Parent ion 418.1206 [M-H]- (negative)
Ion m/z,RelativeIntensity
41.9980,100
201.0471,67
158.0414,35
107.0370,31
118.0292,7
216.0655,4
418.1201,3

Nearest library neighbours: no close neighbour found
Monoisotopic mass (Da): 419.1293
Possible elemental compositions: C20H23Cl2N5O (-0.2 ppm), C14H28F2N3O3PS2 (+0.2 ppm), C16H26N3O6PS (-0.3 ppm), C20H19F2N3O5 (-3.3 ppm), C16H23F2N5O2S2 (+4.2 ppm); 97 CHNOPSFCl formulas within 5 ppm
Formula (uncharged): C20H19F2N3O5
Substructures: lactam; urea; benzene ring
SMILES: O=C(Nc1ccc(OC(F)F)cc1)NC1CC(=O)N(c2ccc3c(c2)OCCO3)C1
Instrument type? Orbitrap ID-X
Which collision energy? stepped or merged NCE 15/20/60
